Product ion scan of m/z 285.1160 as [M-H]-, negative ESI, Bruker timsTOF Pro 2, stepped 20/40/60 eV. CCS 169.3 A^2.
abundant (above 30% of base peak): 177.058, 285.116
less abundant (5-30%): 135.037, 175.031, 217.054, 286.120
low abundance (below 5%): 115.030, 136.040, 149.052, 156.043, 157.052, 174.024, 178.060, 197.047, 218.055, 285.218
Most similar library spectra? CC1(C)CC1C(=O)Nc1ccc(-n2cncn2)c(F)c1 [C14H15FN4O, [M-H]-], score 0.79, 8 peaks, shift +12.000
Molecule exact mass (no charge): 286.1230
What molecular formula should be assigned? C15H15FN4O
Determine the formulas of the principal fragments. 217.054 C10H6FN4O-, 177.058 C8H6FN4-, 157.052 C8H5N4-
Which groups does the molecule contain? amide, benzene ring, aryl fluoride
Deduced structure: O=C(CC1C=CCC1)Nc1ccc(-n2cncn2)c(F)c1
